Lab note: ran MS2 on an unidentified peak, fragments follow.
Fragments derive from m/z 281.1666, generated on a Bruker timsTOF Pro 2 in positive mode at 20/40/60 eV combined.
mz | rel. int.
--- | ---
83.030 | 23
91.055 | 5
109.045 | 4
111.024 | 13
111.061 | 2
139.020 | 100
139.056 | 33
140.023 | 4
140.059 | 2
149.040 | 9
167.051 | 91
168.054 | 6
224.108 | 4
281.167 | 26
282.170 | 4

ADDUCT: [M+H]+
FORMULA: C15H21FN2O2
SMILES: CCOc1c(F)cccc1C(=O)N1CC(C)NC(C)C1
